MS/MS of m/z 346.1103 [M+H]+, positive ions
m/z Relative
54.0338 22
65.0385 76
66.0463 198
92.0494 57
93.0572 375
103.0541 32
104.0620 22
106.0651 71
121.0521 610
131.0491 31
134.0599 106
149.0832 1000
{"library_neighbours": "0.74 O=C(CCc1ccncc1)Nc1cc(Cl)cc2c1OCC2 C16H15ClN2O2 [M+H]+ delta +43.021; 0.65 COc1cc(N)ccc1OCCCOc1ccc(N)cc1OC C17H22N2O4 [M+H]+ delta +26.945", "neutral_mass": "345.1035", "candidate_formulas": "C13H20ClN5O2S (+1.2 ppm), C18H19NO4S (-1.3 ppm), C9H18F6N3O2P (-3.1 ppm), C13H22F3NO2S2 (-4.0 ppm); 39 CHNOPSFCl formulas within 5 ppm", "formula": "C18H19NO4S", "smiles": "O=S(=O)(Nc1cccc2c1OCCC2)c1ccc2c(c1)CCCO2", "instrument": "Orbitrap ID-X, MSn scans merged into one pseudo-MS2", "collision_energy": "stepped or merged NCE 15/20/40/60"}
